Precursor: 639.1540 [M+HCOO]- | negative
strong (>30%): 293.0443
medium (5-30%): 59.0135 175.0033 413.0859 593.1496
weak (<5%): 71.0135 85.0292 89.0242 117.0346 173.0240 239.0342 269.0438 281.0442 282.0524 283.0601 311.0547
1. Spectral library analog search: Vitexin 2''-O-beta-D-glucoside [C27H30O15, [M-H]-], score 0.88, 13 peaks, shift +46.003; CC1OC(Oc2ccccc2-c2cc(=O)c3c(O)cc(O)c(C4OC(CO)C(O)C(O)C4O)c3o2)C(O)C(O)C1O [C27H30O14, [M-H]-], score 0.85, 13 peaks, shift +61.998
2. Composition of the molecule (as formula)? C27H30O15
3. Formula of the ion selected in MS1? C28H31O17-
4. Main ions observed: 593.1496 C27H29O15-; 413.0859 C21H17O9-; 311.0547 C17H11O6-; 293.0443 C17H9O5-; 283.0601 C16H11O5-; 71.0135 C3H3O2-; 59.0135 C2H3O2-
5. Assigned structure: O=c1cc(-c2ccc(O)cc2)oc2c(C3OC(CO)C(O)C(O)C3O)c(O)c(C3OC(CO)C(O)C(O)C3O)c(O)c12
6. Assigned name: Vicenin 2
7. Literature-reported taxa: Passiflora incarnata, Citrus reticulata and 83 more
8. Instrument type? Orbitrap ID-X
9. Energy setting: stepped or merged NCE 15/20/60
